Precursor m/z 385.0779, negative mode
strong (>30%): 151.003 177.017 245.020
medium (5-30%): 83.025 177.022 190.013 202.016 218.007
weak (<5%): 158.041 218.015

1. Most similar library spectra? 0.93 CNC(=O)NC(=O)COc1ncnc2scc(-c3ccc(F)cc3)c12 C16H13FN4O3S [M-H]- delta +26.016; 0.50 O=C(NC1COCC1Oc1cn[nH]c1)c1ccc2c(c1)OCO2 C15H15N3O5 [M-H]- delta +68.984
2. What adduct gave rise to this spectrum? [M-H]-
3. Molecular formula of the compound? C18H15FN4O3S
4. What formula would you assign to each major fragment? 245.020 C12H6FN2OS-; 83.025 C3H3N2O-
5. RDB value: 13
6. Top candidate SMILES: C=CCNC(=O)NC(=O)COc1ncnc2scc(-c3ccc(F)cc3)c12
7. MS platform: Bruker timsTOF Pro 2
8. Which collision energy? 60 eV
9. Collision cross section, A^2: 196.6
